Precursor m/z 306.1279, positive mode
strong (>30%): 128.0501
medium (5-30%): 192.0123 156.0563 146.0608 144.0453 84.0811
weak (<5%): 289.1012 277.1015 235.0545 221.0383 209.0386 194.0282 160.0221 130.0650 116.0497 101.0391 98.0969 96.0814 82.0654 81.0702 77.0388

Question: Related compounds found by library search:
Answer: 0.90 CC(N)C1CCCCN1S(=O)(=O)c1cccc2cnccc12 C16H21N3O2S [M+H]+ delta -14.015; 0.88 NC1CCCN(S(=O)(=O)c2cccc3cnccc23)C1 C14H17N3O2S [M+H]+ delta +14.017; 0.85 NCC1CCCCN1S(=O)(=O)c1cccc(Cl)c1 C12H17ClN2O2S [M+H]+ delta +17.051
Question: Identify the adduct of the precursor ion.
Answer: [M+H]+
Question: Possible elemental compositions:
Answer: C10H14F3N7O (-1.9 ppm), C9H18F3N3O5 (+2.5 ppm), C15H19N3O2S (+2.7 ppm), C12H23ClF3NS (+4.7 ppm), C11H19N3O7 (-5.5 ppm); 40 CHNOPSFCl formulas within 10 ppm
Question: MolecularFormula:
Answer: C15H19N3O2S
Question: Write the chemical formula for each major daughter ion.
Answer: 192.0123 C9H6NO2S+; 128.0501 C9H6N+; 84.0811 C5H10N+
Question: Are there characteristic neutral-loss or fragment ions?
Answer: 84.0811 = tetrahydropyridinium (piperidine type)
Question: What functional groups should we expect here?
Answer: primary amine, sulfonamide, benzene ring, pyridine, piperidine
Question: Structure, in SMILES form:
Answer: n1ccc2c(S(=O)(=O)N3CCCCC3CN)cccc2c1
Question: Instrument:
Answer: Bruker timsTOF Pro 2
Question: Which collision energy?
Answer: 40 eV
Question: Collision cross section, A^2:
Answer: 172.0
